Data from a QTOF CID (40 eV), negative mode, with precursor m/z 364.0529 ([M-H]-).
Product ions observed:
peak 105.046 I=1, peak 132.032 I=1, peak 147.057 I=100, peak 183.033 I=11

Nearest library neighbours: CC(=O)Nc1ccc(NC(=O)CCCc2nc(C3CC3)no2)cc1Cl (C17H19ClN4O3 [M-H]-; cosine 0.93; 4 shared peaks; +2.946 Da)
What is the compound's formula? C16H16ClN3O3S
Key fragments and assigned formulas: 183.033 C8H8ClN2O-, 147.057 C8H7N2O-
Best-matching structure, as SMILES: CC(=O)Nc1ccc(NC(=O)C(=O)NC(C)c2cccs2)cc1Cl
